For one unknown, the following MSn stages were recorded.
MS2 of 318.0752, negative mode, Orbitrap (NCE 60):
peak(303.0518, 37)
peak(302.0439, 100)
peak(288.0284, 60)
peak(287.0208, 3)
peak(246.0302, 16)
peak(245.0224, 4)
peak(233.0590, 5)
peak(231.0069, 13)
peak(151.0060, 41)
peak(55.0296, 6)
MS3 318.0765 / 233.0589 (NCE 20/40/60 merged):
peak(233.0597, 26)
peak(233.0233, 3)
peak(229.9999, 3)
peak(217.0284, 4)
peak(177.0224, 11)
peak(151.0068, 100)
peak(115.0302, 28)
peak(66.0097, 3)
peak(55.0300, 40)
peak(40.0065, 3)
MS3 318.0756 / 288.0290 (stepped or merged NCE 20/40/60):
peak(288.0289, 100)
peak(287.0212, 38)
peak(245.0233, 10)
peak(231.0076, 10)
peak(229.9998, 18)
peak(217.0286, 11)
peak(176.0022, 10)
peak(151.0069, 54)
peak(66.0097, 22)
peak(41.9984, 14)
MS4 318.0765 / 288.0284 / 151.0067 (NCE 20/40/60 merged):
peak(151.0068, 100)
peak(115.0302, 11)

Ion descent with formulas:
C14H13ClN5O2-, minus C2H6 gives C12H7ClN5O2-
How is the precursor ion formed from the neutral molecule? [M-H]-
Predicted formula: C14H14ClN5O2
Structural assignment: c1(=O)c2c(nc(Nc3cccc(Cl)c3)n2C)n(C)c(=O)n1C
